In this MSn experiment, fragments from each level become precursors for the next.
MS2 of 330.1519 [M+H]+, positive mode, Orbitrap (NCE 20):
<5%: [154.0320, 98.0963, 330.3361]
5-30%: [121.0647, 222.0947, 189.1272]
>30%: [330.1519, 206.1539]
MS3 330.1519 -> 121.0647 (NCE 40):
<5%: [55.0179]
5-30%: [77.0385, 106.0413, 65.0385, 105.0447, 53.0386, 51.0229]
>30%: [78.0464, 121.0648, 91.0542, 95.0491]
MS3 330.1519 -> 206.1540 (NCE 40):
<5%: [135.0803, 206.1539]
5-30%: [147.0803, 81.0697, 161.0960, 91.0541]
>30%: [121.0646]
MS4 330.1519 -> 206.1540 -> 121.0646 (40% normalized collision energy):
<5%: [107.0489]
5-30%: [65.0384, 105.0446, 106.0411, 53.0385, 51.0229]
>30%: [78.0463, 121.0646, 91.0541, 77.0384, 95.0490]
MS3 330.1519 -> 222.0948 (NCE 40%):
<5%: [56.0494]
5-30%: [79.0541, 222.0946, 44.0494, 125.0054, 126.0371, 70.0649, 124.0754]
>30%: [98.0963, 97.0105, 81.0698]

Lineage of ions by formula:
C19H24NO2S+ -(C11H15NOS)-> C8H9O+
C19H24NO2S+ -(C6H4OS)-> C13H20NO+ -(C5H11N)-> C8H9O+
C19H24NO2S+ -(C7H8O)-> C12H16NOS+
1. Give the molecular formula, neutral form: C19H23NO2S
2. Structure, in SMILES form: C1C(c2ccc(OC)cc2)CCCCN1C(=O)Cc1ccsc1
